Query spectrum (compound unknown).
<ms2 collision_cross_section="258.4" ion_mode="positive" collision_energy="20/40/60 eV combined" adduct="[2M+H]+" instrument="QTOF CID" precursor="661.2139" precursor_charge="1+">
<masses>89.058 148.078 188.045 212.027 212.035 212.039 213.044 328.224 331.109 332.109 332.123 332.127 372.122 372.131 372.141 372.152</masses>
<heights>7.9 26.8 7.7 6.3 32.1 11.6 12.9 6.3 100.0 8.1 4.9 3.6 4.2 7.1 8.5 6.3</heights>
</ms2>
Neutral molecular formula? C17H18N2O3S
Output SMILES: CN(C)S(=O)(=O)c1ccc(C(=O)N2CCc3ccccc32)cc1
Which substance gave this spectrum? 4-(2,3-dihydro-1H-indole-1-carbonyl)-N,N-dimethylbenzene-1-sulfonamide
